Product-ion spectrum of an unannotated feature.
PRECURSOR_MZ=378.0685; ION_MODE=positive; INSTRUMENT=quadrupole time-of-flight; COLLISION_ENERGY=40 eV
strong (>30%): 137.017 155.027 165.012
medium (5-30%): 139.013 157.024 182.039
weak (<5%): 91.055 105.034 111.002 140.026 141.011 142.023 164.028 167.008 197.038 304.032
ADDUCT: [M+H]+
NEUTRAL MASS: 377.0601
PRECURSOR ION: C17H17ClN3O3S+
FORMULA: C17H16ClN3O3S
RDBE: 11
SMILES: COC(=O)CC(NC(=O)Cc1cn2ccsc2n1)c1ccccc1Cl
